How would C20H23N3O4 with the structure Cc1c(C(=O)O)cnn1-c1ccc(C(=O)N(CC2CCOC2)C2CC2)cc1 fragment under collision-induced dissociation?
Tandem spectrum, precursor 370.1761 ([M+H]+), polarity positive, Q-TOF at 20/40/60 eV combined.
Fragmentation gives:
118.054(5),128.052(3) C9H6N+,155.061(8) C10H7N2+,201.067(10) C11H9N2O2+,229.062(100) C12H9N2O3+,370.177(33)
